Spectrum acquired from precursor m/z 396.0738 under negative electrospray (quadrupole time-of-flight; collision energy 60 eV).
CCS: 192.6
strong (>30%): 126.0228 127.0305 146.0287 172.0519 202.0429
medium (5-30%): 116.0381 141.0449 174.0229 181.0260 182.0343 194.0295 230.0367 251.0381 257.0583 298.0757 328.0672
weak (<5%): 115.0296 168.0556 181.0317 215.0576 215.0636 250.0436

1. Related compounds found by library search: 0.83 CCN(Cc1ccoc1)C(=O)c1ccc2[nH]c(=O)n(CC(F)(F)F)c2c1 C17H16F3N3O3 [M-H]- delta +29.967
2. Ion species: [M-H]-
3. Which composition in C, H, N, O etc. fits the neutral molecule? C18H15ClF3N3O2
4. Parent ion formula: C18H14ClF3N3O2-
5. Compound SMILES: CN(Cc1ccccc1Cl)C(=O)c1ccc2c(c1)[nH]c(=O)n2CC(F)(F)F
